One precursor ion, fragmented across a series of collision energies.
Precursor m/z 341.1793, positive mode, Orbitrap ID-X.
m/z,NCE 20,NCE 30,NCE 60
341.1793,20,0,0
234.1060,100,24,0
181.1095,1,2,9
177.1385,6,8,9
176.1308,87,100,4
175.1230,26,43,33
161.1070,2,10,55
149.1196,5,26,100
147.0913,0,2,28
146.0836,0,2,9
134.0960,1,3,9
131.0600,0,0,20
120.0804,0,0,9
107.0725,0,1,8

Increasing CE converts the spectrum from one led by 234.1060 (C12H16N3S+) to one led by 149.1196 (C10H15N+).
adduct	[M+H]+
fragments	234.1060 C12H16N3S+, 176.1308 C11H16N2+, 175.1230 C11H15N2+, 161.1070 C10H13N2+, 149.1196 C10H15N+, 147.0913 C9H11N2+
formula	C19H24N4S
smiles	CCN(CC)c1ccc(C=NNC(=S)Nc2cccc(C)c2)cc1
